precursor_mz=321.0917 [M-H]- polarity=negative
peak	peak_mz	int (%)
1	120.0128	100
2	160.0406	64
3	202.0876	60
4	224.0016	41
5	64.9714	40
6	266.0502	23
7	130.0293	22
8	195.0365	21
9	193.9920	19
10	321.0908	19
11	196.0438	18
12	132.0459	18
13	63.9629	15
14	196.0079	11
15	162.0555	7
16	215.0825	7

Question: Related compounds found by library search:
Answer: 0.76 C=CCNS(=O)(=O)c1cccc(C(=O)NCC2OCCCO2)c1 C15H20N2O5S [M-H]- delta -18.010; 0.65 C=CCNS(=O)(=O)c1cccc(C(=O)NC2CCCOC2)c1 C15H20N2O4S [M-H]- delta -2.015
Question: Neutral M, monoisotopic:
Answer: 322.0987
Question: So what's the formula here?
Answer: C15H18N2O4S
Question: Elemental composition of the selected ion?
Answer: C15H17N2O4S-
Question: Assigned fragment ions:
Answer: 266.0502 C12H12NO4S-, 202.0876 C12H12NO2-, 195.0365 C9H9NO2S-, 120.0128 C3H6NO2S-, 64.9714 HO2S-
Question: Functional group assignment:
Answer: amide; sulfonamide; benzene ring; morpholine
Question: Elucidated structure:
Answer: C1C2COCC1N2C(=O)c1cccc(S(=O)(=O)NCC=C)c1
Question: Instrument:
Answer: Bruker timsTOF Pro 2
Question: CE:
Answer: 40 eV
Question: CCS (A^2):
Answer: 174.1
